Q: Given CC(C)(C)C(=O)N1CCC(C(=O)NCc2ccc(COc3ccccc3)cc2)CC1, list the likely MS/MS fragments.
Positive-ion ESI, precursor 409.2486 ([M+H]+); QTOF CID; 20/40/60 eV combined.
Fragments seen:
104.0628 <23>
112.0762 <42>
120.0816 <18>
196.1339 <50>
197.0967 <36>
315.2073 <91>
325.1919 <21>
409.2492 <100>
CCS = 191.8
